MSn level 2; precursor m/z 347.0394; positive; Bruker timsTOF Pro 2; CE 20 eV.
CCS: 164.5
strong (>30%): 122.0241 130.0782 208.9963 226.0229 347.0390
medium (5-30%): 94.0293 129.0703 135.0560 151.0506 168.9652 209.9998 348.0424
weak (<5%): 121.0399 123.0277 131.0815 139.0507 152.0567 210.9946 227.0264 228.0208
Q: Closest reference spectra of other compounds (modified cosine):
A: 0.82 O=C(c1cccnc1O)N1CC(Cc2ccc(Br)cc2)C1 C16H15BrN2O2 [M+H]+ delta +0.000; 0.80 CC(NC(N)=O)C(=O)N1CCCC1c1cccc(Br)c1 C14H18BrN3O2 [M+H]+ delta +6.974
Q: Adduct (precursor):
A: [M+H]+
Q: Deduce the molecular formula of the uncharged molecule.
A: C16H15BrN2O2
Q: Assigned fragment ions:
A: 226.0229 C10H13BrN+; 208.9963 C10H10Br+; 168.9652 C7H6Br+; 151.0506 C7H7N2O2+; 130.0782 C10H10+; 129.0703 C10H9+; 122.0241 C6H4NO2+; 94.0293 C5H4NO+
Q: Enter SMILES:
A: C(c1ccc(Br)cc1)C1CN(C(=O)c2ncccc2O)C1
